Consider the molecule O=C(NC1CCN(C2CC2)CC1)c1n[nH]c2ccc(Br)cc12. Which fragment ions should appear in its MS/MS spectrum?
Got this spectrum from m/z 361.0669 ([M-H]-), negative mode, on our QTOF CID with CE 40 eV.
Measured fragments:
78.919=24,
194.956=73,
333.035=100,
361.064=11
CCS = 187.5
